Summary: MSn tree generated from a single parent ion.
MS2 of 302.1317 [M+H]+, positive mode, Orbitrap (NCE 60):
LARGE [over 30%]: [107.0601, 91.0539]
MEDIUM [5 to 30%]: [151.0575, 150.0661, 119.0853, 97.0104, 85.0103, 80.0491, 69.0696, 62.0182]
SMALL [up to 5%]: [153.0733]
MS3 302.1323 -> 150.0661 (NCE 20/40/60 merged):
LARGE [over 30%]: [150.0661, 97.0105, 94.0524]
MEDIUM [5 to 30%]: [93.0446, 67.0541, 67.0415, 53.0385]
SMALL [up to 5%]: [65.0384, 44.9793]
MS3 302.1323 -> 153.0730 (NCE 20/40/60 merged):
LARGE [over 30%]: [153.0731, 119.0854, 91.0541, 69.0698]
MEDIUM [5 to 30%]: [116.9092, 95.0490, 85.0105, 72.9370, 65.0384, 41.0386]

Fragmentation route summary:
C16H20N3OS+ -(C9H12S)-> C7H8N3O+
C16H20N3OS+ -(C7H7N3O)-> C9H13S+
Neutral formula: C16H19N3OS
Annotation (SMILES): O=C(NCCc1cncnc1)C1(c2cccs2)CCCC1
